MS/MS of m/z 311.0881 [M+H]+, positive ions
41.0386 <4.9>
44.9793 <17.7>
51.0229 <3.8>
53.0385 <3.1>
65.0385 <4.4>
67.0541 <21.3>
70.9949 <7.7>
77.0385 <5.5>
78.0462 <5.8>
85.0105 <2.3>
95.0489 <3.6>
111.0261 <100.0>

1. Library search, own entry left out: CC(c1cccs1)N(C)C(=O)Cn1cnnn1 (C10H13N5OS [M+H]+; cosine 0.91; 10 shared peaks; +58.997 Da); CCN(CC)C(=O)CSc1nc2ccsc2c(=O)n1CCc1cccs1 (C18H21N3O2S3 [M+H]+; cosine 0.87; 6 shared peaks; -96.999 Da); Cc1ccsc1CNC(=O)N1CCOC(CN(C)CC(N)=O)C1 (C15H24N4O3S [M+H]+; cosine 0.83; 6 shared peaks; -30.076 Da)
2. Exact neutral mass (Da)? 310.0810
3. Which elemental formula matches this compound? C14H18N2O2S2
4. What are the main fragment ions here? 111.0261 C6H7S+; 78.0462 C6H6+; 77.0385 C6H5+
5. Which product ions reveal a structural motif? 77.0385 = phenyl
6. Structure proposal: Cc1ccsc1CNCCc1ccc(S(N)(=O)=O)cc1
7. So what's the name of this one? 4-(2-{[(3-methyl-2-thienyl)methyl]amino}ethyl)benzenesulfonamide
8. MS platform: Orbitrap ID-X, MSn scans merged into one pseudo-MS2
9. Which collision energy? stepped or merged NCE 15/20/40/60
